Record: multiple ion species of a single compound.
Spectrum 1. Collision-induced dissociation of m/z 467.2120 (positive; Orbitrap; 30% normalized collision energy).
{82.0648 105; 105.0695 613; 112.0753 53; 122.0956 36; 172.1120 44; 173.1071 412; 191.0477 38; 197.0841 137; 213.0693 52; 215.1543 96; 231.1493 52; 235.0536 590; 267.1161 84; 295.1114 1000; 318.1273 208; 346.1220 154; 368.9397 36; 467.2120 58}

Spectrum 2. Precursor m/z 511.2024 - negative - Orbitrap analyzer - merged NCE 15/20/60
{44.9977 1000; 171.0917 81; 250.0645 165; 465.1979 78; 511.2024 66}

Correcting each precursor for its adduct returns 466.2047 from 467.2120 as [M+H]+; 466.2042 from 511.2024 as [M+HCOO]-.
1. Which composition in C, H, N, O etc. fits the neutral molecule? C25H30N4O3S
2. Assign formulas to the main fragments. from the [M+H]+ precursor, 318.1273 C16H20N3O2S+, 295.1114 C14H19N2O3S+, 235.0536 C11H11N2O2S+, 173.1071 C11H13N2+, 105.0695 C8H9+
3. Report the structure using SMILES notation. Cc1nn(-c2ccccc2)c(C)c1S(=O)(=O)N1CCC(C(=O)NCCc2ccccc2)CC1
